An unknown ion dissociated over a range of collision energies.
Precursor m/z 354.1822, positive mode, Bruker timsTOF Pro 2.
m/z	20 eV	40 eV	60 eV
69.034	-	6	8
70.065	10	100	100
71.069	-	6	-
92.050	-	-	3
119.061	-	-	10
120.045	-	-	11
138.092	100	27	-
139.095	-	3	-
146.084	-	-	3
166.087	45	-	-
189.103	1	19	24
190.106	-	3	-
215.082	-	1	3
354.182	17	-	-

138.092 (C8H12NO+) is most intense at low collision energy but is overtaken by 70.065 (C4H8N+) at high collision energy.
Ion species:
[M+H]+
What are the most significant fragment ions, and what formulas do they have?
189.103 C11H13N2O+, 166.087 C9H12NO2+, 138.092 C8H12NO+, 120.045 C7H6NO+, 70.065 C4H8N+
Empirical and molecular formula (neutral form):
C20H23N3O3
Structure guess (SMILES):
Cc1nc(-c2ccc(NC(=O)C3CCCN3C(=O)C3CC3)cc2)oc1C
